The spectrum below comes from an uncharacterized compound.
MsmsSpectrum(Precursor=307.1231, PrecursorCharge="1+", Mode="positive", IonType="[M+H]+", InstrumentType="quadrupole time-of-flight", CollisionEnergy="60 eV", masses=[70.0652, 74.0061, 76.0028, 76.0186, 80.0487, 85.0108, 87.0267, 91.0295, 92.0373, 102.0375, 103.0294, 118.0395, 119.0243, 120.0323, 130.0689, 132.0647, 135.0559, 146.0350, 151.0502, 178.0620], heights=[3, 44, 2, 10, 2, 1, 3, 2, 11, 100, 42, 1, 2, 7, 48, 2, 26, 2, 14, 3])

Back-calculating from [M+H]+, 307.1231 - 1.0073 yields a neutral mass of 306.1158 Da.
10 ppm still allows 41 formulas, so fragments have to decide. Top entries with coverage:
C11H19FN4O3S -1.2 ppm, 80%
C14H18N4O2S +2.5 ppm, 93%
C12H23N2O3PS -2.9 ppm, 79%
C9H19ClN8S +5.3 ppm, 80%
C9H16F2N8S -9.3 ppm, 81%
C14H18N4O2S accounts for the largest share of fragment intensity and is selected (+2.5 ppm, RDBE 8).
How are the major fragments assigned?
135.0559 C7H7N2O+, loss of C7H12N2OS
130.0689 C6H12NS+, loss of C8H7N3O2
120.0323 C6H4N2O+, loss of C8H15N2OS
102.0375 C4H8NS+, loss of C10H11N3O2
87.0267 C4H7S+, loss of C10H12N4O2
76.0186 C5H2N+, loss of C9H17N3O2S
74.0061 C2H4NS+, loss of C12H15N3O2
Spectrum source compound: COc1cc(-c2noc(C(C)N3CCSCC3)n2)ccn1, C14H18N4O2S.
